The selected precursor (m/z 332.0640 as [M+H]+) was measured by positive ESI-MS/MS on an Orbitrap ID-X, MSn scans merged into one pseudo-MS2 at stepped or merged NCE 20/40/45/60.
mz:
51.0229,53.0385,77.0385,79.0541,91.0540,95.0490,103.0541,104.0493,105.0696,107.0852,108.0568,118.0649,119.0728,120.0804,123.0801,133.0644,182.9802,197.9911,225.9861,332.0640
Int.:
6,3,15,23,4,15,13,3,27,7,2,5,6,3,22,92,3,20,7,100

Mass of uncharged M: 331.0572. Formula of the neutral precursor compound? C17H18BrNO. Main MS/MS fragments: 225.9861 C9H9BrNO+, 197.9911 C8H9BrN+, 133.0644 C9H9O+, 119.0728 C8H9N+, 107.0852 C8H11+, 105.0696 C8H9+, 103.0541 C8H7+, 77.0385 C6H5+. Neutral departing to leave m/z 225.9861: C8H10. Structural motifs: amide; benzene ring; aryl bromide. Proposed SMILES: Cc1cc(C)cc(C(=O)Nc2c(C)cc(Br)cc2C)c1.
